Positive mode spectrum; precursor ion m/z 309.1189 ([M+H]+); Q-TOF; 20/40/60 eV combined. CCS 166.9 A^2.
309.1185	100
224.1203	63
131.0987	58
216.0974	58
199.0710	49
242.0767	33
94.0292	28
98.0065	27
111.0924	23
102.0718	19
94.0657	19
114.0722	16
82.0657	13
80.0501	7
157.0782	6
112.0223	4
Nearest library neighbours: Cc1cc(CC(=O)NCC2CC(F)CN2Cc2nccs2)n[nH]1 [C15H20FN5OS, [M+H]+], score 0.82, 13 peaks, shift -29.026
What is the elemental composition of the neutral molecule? C14H17FN4OS
Compound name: N-{[(2S,4S)-4-fluoro-1-[(1,3-thiazol-2-yl)methyl]pyrrolidin-2-yl]methyl}-1H-pyrrole-2-carboxamide
Inferred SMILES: O=C(NCC1CC(F)CN1Cc1nccs1)c1ccc[nH]1
